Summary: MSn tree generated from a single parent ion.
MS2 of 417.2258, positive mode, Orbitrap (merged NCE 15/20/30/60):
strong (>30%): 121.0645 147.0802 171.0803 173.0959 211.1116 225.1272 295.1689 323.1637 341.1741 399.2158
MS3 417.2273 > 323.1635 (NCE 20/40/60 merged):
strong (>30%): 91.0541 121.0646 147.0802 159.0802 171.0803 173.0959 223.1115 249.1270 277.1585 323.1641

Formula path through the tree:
C24H33O6+ -(C3H10O3)-> C21H23O3+
1. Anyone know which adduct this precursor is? [M+H]+
2. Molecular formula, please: C24H32O6
3. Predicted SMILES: C(=O)(CO)C12OC(C)(C)OC1CC1C3CCC4=CC(=O)C=CC4(C)C3C(O)CC12C
4. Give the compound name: Desonide
